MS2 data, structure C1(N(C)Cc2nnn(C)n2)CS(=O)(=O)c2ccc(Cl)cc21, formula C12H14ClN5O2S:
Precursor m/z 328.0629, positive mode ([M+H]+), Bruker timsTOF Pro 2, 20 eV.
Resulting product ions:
85.0510=22 (C2H5N4+) / 128.0936=77 (C4H10N5+) / 200.9775=20 (C8H6ClO2S+) / 232.0188=5 (C9H11ClNO2S+) / 244.0198=6 (C10H11ClNO2S+) / 285.0218=15 / 328.0638=100 (C12H15ClN5O2S+)
